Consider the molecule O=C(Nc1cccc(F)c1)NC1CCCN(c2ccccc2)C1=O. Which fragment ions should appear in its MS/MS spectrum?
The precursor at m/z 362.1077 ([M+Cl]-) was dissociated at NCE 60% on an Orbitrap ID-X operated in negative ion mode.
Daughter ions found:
+++ (> 30 %): m/z 41.998,68.050,110.041,212.082
